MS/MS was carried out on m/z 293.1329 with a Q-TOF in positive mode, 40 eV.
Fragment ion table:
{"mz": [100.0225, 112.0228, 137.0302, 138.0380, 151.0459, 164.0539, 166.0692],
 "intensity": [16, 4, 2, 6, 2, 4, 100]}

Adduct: [M+H]+
Neutral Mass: 292.1245
Precursor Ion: C15H21N2O2S+
Fragments: 166.0692 C9H12NS+; 164.0539 C9H10NS+; 138.0380 C7H8NS+; 112.0228 C5H6NS+; 100.0225 C4H6NS+
Formula: C15H20N2O2S
Rdbe: 7
Groups: amide; thiazole
Name: rac-(1R,5R)-N-[1-(4-methyl-1,3-thiazol-2-yl)cyclopentyl]-3-oxabicyclo[3.1.0]hexane-1-carboxamide
Smiles: Cc1csc(C2(NC(=O)C34COCC3C4)CCCC2)n1
